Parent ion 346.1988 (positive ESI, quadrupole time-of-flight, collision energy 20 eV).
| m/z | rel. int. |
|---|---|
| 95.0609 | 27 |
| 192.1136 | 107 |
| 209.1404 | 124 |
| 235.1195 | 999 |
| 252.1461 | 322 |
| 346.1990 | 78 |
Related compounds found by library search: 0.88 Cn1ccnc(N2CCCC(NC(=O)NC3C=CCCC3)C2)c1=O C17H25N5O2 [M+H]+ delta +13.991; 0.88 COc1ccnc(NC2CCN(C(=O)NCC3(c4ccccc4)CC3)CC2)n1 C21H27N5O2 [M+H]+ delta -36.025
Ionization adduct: [M+H]+
Monoisotopic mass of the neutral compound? 345.1913
Which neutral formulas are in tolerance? C16H23N7O2 (+0.6 ppm), C10H25F2N7O4 (-6.0 ppm), C15H30F3NO2S (-9.9 ppm); 32 CHNOPSFCl formulas within 10 ppm
Determine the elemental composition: C16H23N7O2
Best-matching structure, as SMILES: Cc1n[nH]cc1CNC(=O)NC1CCCN(c2nccn(C)c2=O)C1
